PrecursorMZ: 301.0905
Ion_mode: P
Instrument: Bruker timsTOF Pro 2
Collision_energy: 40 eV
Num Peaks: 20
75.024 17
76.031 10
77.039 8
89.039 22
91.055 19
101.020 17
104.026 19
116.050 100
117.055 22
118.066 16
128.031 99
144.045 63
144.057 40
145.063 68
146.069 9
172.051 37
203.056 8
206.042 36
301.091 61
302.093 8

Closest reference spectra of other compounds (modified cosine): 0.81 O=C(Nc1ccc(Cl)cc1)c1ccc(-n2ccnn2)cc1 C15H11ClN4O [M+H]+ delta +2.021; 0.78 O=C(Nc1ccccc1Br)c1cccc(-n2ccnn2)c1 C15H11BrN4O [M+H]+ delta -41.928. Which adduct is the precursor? [M+H]+. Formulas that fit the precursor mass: C14H17FO4S (+0.2 ppm), C15H10F2N4O (+3.2 ppm), C9H12F4N4O3 (-4.4 ppm), C10H10F6N4 (+7.5 ppm), C12H20ClF2O2P (-8.4 ppm); 49 CHNOPSFCl formulas within 10 ppm. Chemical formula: C15H10F2N4O. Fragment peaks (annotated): 203.056 C12H7F2N+; 172.051 C9H6N3O+; 128.031 C6H4F2N+. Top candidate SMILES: O=C(Nc1ccc(F)cc1F)c1cccc(-n2ccnn2)c1.
